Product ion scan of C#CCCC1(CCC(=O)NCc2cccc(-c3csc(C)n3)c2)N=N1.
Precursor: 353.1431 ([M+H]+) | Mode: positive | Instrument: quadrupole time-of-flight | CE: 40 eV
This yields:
103.055  51; 147.027  725; 173.030  20; 176.054  32; 188.053  999
